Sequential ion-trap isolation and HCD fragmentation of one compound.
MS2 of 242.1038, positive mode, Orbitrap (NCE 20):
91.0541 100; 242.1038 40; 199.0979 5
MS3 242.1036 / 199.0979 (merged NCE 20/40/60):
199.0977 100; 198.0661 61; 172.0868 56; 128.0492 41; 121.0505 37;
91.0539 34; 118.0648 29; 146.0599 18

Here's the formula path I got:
C12H12N5O+, minus CHNO gives C11H11N4+
{"adduct": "[M+H]+", "formula": "C12H11N5O", "class": "Imidazopyrimidines / Purines and purine derivatives", "smiles": "c12[nH]cnc1nc(N)nc2OCc1ccccc1", "name": "o6-benzylguanine"}
